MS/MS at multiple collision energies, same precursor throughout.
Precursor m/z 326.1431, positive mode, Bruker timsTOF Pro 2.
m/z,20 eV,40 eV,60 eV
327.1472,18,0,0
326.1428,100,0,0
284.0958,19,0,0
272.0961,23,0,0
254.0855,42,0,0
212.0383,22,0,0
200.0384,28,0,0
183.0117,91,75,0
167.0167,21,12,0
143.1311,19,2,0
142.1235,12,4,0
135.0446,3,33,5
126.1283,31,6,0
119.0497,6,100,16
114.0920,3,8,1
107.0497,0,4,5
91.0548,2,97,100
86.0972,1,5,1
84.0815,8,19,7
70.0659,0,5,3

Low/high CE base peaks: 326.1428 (C16H24NO4S+) / 91.0548 (C7H7+).
How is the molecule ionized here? [M+H]+. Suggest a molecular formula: C16H23NO4S. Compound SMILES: CCC1CN(S(=O)(=O)c2cccc3c2OCC3)CC(CC)O1.
